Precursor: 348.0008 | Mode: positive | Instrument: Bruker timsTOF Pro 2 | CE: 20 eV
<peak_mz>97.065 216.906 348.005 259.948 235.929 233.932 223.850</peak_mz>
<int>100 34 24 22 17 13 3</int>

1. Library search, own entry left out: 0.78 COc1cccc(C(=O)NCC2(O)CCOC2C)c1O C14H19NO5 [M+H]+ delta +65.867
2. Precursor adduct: [M+H]+
3. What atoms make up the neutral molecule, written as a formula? C13H15BrClNO3
4. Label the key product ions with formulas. 259.948 C9H8BrClNO+; 216.906 C7H3BrClO+; 97.065 C6H9O+
5. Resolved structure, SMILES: CC1OCCC1(O)CNC(=O)c1ccc(Br)cc1Cl
